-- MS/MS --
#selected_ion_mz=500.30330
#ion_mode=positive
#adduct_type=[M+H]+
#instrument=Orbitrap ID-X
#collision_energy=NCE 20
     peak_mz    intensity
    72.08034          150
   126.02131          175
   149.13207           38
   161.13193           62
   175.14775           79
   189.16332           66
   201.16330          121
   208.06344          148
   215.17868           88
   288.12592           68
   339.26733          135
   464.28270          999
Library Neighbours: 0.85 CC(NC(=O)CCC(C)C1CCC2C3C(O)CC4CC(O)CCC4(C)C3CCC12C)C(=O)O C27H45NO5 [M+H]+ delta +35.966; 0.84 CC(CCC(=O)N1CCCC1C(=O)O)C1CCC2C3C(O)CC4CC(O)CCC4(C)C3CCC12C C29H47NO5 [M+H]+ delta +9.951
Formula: C26H45NO6S
Precursor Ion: C26H46NO6S+
Rdbe: 5
Smiles: CC(CCC(=O)NCCS(=O)(=O)O)C1CCC2C3C(O)CC4CC(O)CCC4(C)C3CCC12C
Reported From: Homo sapiens
